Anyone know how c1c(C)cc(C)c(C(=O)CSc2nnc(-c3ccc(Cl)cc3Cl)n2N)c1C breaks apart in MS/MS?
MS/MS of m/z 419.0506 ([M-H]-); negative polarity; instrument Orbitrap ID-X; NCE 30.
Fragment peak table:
abundant (> 30 %): m/z 57.9750, 257.9521
less abundant (5–30 %): m/z 191.0115, 221.9755, 242.9413, 243.9490, 255.9490, 258.9597
